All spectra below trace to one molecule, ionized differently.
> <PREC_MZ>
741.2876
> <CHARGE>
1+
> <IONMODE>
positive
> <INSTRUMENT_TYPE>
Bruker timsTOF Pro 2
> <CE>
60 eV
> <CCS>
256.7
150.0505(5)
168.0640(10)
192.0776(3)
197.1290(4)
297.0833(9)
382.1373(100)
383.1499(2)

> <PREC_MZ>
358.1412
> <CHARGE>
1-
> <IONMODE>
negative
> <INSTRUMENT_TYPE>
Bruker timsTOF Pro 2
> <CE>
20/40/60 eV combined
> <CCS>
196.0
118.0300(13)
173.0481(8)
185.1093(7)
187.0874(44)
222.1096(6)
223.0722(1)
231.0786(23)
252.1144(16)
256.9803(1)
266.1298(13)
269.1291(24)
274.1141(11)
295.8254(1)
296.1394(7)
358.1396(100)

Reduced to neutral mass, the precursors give 359.1492 from 741.2876 as [2M+Na]+, 359.1485 from 358.1412 as [M-H]-.
State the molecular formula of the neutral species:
C18H21N3O5
Identify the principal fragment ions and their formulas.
from the [M-H]- precursor, 269.1291 C16H17N2O2-; 266.1298 C16H16N3O-; 252.1144 C15H14N3O-; 187.0874 C11H11N2O-; 118.0300 C7H4NO-
SMILES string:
CC(C)c1noc(-c2ccccc2C(=O)N2CCOC(CC(=O)O)C2)n1
Name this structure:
2-(4-{2-[3-(propan-2-yl)-1,2,4-oxadiazol-5-yl]benzoyl}morpholin-2-yl)acetic acid
